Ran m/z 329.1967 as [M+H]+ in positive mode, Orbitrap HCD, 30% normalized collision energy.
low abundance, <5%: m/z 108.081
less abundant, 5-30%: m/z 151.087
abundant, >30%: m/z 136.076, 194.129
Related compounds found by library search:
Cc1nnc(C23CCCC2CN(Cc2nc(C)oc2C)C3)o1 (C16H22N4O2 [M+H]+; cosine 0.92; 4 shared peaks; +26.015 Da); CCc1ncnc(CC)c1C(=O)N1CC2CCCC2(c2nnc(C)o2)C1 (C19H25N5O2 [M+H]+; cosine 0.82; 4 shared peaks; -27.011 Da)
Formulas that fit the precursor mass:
C10H28N6O4S (+0.5 ppm), C18H24N4O2 (-1.5 ppm), C9H26FN8O2P (-1.9 ppm), C11H29FN6S2 (+4.6 ppm); 16 CHNOPSFCl formulas within 5 ppm
What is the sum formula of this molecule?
C18H24N4O2
Note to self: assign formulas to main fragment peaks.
194.129 C10H16N3O+, 151.087 C8H11N2O+, 136.076 C8H10NO+
What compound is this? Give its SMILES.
COc1ccnc(N2CCN(C(=O)c3cc[nH]c3C(C)C)CC2)c1
